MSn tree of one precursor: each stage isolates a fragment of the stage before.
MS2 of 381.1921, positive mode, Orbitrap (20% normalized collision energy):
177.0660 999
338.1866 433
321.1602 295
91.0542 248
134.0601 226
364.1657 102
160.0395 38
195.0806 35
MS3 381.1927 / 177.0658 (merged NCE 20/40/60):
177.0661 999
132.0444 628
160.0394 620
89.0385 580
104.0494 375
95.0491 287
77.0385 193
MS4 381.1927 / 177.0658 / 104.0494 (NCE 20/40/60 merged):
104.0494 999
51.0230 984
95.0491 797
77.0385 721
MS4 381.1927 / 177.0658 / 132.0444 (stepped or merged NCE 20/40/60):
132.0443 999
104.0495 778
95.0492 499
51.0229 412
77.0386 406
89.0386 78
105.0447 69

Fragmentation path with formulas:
C21H25N4O3+, minus C12H16N2O gives C9H9N2O2+, minus C2H3NO2 gives C7H6N+
C21H25N4O3+, minus C12H16N2O gives C9H9N2O2+, minus CH3NO gives C8H6NO+
Q: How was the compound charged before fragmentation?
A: [M+H]+
Q: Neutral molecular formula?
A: C21H24N4O3
Q: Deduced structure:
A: c1ccccc1CN1CC(CNC(=O)c2ccc(CNC(N)=O)cc2)CC1=O
